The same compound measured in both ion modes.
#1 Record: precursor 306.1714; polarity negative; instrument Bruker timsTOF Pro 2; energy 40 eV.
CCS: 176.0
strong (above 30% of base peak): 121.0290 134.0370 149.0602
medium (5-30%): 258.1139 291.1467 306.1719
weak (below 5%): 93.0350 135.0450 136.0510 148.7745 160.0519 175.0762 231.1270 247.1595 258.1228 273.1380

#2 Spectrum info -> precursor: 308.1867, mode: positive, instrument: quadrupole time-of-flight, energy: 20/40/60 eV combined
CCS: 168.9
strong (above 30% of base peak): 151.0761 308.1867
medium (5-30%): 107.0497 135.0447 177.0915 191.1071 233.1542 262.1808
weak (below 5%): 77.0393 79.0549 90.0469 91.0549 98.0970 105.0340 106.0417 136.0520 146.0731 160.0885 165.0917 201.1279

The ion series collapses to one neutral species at 307.1787 from 306.1714 as [M-H]-; 307.1794 from 308.1867 as [M+H]+.
FORMULA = C17H25NO4
FRAGMENTS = from the [M+H]+ precursor, 262.1808 C16H24NO2+; 191.1071 C12H15O2+; 177.0915 C11H13O2+; 151.0761 C9H11O2+; 107.0497 C7H7O+
SMILES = COc1ccc(CCC2CCCCN2CC(=O)O)cc1OC
